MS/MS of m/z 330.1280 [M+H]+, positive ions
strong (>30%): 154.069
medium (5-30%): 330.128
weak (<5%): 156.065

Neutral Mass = 329.1198
Formula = C17H19N3O2S
Groups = amide; benzene ring; thiazole
Smiles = Cc1nc(C(C)(C)NC(=O)Cc2noc3ccccc23)sc1C
Instrument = Bruker timsTOF Pro 2
Collision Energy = 20 eV
Ccs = 176.1
